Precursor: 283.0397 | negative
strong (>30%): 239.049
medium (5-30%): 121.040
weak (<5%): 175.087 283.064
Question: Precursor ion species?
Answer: [M-H]-
Question: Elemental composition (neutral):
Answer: C11H12N2O5S
Question: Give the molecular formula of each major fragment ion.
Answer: 239.049 C10H11N2O3S-, 121.040 C6H5N2O-
Question: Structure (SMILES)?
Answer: O=C(O)c1cccc(C(=O)NC2CCS(=O)(=O)C2)n1
Question: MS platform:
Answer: Bruker timsTOF Pro 2
Question: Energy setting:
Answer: 20 eV
Question: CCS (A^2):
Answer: 168.8
